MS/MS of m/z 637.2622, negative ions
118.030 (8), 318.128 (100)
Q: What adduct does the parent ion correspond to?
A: [2M-H]-
Q: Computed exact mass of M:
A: 319.1354
Q: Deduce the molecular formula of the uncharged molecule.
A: C16H21N3O2S
Q: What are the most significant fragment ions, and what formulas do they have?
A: 318.128 C16H20N3O2S-
Q: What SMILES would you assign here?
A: CC1(C)CC(O)CCN(c2nnc(-c3ccc(O)cc3)s2)C1
Q: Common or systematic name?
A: 1-[5-(4-hydroxyphenyl)-1,3,4-thiadiazol-2-yl]-6,6-dimethylazepan-4-ol
Q: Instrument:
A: Bruker timsTOF Pro 2
Q: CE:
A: 40 eV
Q: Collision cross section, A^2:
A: 252.2
